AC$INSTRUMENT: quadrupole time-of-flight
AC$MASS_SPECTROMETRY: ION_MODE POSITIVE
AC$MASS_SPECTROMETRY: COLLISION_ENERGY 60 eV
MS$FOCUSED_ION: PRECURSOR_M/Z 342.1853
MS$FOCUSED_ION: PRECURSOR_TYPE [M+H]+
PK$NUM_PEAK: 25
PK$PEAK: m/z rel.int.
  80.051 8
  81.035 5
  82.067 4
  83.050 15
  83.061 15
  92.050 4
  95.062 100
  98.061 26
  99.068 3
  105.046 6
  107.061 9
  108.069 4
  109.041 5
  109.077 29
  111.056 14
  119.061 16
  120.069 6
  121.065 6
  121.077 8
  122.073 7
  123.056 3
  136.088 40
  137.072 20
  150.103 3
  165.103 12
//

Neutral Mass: 341.1773
Formula: C16H27N3O3S
Rdbe: 5
Smiles: Cn1cc(C2OCCCC2NS(=O)(=O)CC2CCCCC2)cn1
